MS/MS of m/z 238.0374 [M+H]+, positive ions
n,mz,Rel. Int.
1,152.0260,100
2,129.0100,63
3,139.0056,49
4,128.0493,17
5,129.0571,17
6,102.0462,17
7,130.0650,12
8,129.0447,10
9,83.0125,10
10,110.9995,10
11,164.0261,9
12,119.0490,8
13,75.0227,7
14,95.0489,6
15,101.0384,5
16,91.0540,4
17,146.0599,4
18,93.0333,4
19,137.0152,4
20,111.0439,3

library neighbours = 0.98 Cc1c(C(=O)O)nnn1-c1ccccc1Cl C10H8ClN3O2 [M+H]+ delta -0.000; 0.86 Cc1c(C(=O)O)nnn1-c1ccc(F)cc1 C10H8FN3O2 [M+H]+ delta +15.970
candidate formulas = C9H8N3O3P (-0.9 ppm), C10H8ClN3O2 (-1.6 ppm), C5H9Cl2N7 (+2.0 ppm); 8 CHNOPSFCl formulas within 5 ppm
formula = C10H8ClN3O2
precursor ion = C10H9ClN3O2+
fragments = 110.9995 C6H4Cl+; 75.0227 C6H3+
smiles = Cc1c(C(=O)O)nnn1-c1cccc(Cl)c1
instrument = Orbitrap ID-X
collision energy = 60% (normalized)
